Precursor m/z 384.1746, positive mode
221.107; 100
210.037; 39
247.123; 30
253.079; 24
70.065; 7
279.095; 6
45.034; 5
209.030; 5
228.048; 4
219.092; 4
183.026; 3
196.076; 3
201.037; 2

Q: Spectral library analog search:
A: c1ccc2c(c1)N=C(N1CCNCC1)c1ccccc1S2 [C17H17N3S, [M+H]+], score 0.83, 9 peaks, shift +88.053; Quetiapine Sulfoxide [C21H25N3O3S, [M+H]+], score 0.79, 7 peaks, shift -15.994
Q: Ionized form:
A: [M+H]+
Q: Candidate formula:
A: C21H25N3O2S
Q: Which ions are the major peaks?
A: 247.123 C17H15N2+, 221.107 C15H13N2+, 210.037 C13H8NS+
Q: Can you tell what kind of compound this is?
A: Dibenzothiazepines
Q: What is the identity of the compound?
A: quetiapine
Q: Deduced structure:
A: OCCOCCN1CCN(C2=Nc3ccccc3Sc3ccccc32)CC1
Q: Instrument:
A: Orbitrap ID-X
Q: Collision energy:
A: NCE 60
